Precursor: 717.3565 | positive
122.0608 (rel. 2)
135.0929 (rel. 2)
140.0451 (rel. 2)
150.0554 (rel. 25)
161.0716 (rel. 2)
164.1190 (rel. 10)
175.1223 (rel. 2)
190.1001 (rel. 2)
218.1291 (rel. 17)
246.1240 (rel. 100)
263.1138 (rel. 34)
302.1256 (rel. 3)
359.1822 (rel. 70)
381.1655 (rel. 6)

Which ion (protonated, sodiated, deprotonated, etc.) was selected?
[2M+H]+
Write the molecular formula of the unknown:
C17H22N6O3
Identify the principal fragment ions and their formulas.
359.1822 C17H23N6O3+; 263.1138 C12H15N4O3+; 246.1240 C13H16N3O2+; 218.1291 C12H16N3O+; 150.0554 C8H8NO2+
Give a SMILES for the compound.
Cc1c(C2C(C(=O)N(C)Cc3ncon3)CC(=O)N2C2CC2)cnn1C
Instrument:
Bruker timsTOF Pro 2
Energy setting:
20/40/60 eV combined
Collision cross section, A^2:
267.9
